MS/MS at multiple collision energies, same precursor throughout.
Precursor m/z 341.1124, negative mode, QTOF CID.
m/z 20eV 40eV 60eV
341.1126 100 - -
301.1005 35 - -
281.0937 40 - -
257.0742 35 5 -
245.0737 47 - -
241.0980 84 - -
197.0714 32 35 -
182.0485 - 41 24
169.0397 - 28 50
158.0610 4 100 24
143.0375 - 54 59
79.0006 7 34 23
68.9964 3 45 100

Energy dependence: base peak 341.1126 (C16H16F3N2O3-) at low CE -> 68.9964 (CF3-) at high CE.
Adduct	[M-H]-
Formula	C16H17F3N2O3
Smiles	COc1cc(CNC(=O)C(C)OCC(F)(F)F)c2ccccc2n1
Name	N-[(2-methoxyquinolin-4-yl)methyl]-2-(2,2,2-trifluoroethoxy)propanamide
